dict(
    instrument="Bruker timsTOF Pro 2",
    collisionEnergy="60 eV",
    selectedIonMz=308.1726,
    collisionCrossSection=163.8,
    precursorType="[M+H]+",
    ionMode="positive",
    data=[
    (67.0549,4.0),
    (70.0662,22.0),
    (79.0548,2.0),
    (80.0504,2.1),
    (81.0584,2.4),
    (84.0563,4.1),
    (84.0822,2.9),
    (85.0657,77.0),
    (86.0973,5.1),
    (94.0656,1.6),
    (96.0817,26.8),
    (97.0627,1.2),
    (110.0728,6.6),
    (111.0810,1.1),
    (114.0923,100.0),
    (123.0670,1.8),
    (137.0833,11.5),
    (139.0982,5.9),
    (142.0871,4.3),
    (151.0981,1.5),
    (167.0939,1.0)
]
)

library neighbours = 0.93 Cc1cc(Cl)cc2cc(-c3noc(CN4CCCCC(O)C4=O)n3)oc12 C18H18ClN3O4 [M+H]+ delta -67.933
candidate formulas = C11H22FN5O4 (-0.8 ppm), C14H21N5O3 (+2.9 ppm), C12H23F2N5S (+3.6 ppm), C9H21F4N5O2 (+7.1 ppm), C11H25N5O3S (-8.1 ppm); 15 CHNOPSFCl formulas within 10 ppm
formula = C14H21N5O3
fragments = 137.0833 C6H9N4+; 114.0923 C6H12NO+; 96.0817 C6H10N+; 85.0657 C5H9O+; 70.0662 C4H8N+
smiles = C1c2nc(C)nn2CCN1C(=O)CN1CCCCC(O)C1=O
